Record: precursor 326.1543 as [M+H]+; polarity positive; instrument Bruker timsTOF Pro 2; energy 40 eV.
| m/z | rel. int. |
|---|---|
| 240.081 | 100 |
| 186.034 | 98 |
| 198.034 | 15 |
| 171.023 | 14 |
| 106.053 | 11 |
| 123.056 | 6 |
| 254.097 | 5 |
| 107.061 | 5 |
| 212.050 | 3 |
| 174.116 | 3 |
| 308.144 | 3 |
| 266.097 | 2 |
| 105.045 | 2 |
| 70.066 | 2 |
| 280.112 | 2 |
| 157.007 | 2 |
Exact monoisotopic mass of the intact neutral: 325.1460
Q: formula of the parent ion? C15H24N3O3S+
Top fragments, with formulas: 254.097 C11H16N3O2S+, 240.081 C10H14N3O2S+, 212.050 C8H10N3O2S+, 107.061 C6H7N2+, 106.053 C6H6N2+
Fragment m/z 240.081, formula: C10H14N3O2S+
Single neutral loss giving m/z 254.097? C4H8O
Which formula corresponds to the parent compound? C15H23N3O3S
Count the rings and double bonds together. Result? 6
Key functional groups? alcohol; aniline nitrogen; sulfonamide; pyridine; piperidine
Structure, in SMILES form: CC1(O)CCN(c2ccc(S(=O)(=O)NCC3CC3)cn2)CC1
